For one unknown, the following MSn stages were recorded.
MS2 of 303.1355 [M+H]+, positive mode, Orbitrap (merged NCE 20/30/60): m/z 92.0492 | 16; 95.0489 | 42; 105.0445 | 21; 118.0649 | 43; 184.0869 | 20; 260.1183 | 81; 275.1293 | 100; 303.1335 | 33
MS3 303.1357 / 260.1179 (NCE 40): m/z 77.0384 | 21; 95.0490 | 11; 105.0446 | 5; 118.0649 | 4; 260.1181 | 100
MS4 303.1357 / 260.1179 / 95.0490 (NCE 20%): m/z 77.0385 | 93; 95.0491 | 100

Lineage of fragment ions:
C17H15N6+, minus HN3 gives C17H14N3+
FORMULA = C17H14N6
SMILES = Cc1c(-c2nnnn2-c2ccccc2)cnn1-c1ccccc1
NAME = 5-(5-methyl-1-phenyl-1H-pyrazol-4-yl)-1-phenyl-1H-tetraazole
